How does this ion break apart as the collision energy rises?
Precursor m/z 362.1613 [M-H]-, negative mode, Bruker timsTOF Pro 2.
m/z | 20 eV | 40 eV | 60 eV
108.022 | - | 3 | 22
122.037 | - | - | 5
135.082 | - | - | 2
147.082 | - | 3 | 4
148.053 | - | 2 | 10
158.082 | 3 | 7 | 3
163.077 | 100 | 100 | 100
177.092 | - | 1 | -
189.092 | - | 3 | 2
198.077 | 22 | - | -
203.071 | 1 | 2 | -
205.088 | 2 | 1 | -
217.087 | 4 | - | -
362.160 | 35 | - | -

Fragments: 198.077 C9H12NO4-; 163.077 C10H11O2-; 108.022 C6H4O2-
Formula: C19H25NO6
Smiles: CC1(C)Cc2cccc(OCC(=O)N(CC(=O)O)C3CCOCC3)c2O1
